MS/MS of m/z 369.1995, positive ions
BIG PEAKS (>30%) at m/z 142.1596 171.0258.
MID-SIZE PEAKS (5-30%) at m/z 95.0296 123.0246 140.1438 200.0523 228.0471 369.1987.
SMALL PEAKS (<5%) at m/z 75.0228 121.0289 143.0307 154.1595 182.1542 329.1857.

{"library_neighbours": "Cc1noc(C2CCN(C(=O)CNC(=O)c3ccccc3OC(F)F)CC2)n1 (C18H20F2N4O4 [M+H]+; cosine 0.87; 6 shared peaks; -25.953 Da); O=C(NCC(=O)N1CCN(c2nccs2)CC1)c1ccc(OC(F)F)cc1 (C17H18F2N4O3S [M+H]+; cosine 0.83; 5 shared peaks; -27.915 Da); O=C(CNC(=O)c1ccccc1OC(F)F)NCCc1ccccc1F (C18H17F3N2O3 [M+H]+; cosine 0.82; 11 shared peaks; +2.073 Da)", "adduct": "[M+H]+", "formula": "C19H26F2N2O3", "precursor_ion": "C19H27F2N2O3+", "fragments": "228.0471 C10H8F2NO3+; 171.0258 C8H5F2O2+; 142.1596 C9H20N+; 123.0246 C7H4FO+; 95.0296 C6H4F+", "rdbe": "7", "smiles": "CC(C)(C)C1CCN(C(=O)CNC(=O)c2ccccc2OC(F)F)CC1", "instrument": "Bruker timsTOF Pro 2", "collision_energy": "stepped 20/40/60 eV", "ccs": "190.3"}
